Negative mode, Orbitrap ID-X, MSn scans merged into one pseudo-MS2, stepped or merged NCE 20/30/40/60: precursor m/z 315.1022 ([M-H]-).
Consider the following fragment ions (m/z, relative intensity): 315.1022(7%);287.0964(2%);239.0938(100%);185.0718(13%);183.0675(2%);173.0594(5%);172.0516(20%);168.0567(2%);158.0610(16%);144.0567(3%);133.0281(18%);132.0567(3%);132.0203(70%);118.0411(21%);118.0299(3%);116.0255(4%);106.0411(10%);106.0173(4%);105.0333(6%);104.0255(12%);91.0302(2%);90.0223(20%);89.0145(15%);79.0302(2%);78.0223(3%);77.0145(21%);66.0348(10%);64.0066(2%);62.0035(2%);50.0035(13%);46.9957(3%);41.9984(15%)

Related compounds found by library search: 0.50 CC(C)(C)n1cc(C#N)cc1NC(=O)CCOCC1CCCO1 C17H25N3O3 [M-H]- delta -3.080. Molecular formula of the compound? C14H16N6OS. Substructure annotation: amide, thioether, pyridine. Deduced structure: CSCCC(C(=O)Nc1ccn2nnnc2c1)n1cccc1.
